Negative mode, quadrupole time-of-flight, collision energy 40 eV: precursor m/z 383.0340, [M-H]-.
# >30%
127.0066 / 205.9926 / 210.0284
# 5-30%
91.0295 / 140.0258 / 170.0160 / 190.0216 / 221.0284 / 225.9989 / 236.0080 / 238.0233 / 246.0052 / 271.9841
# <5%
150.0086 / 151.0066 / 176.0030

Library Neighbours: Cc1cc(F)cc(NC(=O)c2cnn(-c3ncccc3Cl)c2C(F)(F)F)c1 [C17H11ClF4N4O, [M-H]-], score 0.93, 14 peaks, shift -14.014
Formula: C16H9ClF4N4O
Precursor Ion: C16H8ClF4N4O-
Fragments: 238.0233 C10H3F3N3O-, 210.0284 C9H3F3N3-, 205.9926 C9H2ClFN3-
Smiles: O=C(Nc1ccc(F)cc1)c1cnn(-c2ncccc2Cl)c1C(F)(F)F
